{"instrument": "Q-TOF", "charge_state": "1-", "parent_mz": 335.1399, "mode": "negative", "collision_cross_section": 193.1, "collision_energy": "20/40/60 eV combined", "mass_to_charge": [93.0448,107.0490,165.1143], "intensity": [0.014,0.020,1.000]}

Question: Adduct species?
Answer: [M+Cl]-
Question: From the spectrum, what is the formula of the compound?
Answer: C15H20N6O
Question: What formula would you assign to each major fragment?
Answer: 165.1143 C8H13N4-
Question: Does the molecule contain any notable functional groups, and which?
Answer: tertiary amine, urea, pyridine, piperazine, imidazole
Question: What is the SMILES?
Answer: Cc1cncc(NC(=O)N2CCN(C)C(c3ncc[nH]3)C2)c1
Question: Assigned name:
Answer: 3-(1H-imidazol-2-yl)-4-methyl-N-(5-methylpyridin-3-yl)piperazine-1-carboxamide
